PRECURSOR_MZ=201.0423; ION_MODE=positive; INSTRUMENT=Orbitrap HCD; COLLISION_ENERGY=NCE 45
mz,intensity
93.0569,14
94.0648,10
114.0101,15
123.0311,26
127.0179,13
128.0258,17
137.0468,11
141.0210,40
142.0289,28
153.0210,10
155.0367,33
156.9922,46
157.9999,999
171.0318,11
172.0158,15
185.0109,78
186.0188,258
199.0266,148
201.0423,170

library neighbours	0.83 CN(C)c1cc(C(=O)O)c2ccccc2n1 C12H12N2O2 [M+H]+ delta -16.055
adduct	[M+H]+
neutral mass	200.0353
formula	C8H9ClN2O2
fragments	186.0188 C7H7ClN2O2+, 185.0109 C7H6ClN2O2+, 157.9999 C6H5ClNO2+, 156.9922 C6H4ClNO2+, 141.0210 C6H6ClN2+
neutral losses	CH3 (a methyl radical) to 186.0188
smiles	CN(C)c1ncc(C(=O)O)cc1Cl
